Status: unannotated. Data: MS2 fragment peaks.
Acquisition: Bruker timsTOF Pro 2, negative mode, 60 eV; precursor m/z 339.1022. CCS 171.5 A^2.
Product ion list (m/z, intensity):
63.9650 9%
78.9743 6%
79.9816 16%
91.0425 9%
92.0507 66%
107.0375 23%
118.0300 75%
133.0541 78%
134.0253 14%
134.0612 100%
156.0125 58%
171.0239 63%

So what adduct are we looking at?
[M-H]-
Elemental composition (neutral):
C15H20N2O5S
Give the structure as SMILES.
CC(=O)Nc1ccc(S(=O)(=O)N2CCCC2CCC(=O)O)cc1
